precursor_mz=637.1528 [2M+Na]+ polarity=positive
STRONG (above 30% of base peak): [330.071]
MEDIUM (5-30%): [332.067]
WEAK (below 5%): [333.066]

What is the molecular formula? C14H17N3OS2. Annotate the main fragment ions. 330.071 C14H17N3NaOS2+. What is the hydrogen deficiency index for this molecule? 8. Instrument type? Bruker timsTOF Pro 2. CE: 40 eV. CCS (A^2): 230.1.
